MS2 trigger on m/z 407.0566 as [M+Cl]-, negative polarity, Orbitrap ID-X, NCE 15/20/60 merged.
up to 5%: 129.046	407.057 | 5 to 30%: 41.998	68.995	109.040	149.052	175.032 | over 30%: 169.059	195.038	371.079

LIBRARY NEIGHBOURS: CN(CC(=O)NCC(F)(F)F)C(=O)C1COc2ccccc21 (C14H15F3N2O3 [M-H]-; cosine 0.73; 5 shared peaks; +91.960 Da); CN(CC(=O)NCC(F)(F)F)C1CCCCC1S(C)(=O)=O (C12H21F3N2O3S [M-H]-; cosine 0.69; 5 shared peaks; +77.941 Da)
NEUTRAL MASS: 372.0868
CANDIDATE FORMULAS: C14H18Cl2N6O2 (+1.0 ppm), C15H15F3N4O2S (+1.1 ppm), C10H19F3O11 (-2.0 ppm), C14H17ClF4N2O3 (+2.2 ppm); 75 CHNOPSFCl formulas within 5 ppm
FORMULA: C15H15F3N4O2S
FRAGMENTS: 371.079 C15H14F3N4O2S-; 109.040 C5H5N2O-; 68.995 CF3-
DIAGNOSTIC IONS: 41.998 = cyanate
SMILES: CC(NC(=O)Nc1csnc1-c1ccccc1)C(=O)NCC(F)(F)F
